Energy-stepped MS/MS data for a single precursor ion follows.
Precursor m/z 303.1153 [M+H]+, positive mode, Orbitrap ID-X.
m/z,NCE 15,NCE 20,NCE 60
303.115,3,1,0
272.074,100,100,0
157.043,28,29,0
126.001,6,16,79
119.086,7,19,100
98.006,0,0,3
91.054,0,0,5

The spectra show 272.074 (C15H14NO2S+) as the strongest signal at low energy, with 119.086 (C9H11+) taking its place at high energy.
For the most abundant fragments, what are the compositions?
272.074 C15H14NO2S+; 157.043 C6H9N2OS+; 126.001 C5H4NOS+; 119.086 C9H11+
Proposed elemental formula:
C16H18N2O2S
Can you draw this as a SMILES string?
c1cc(C)cc(C)c1CC(=O)Nc1sccc1C(=O)NC
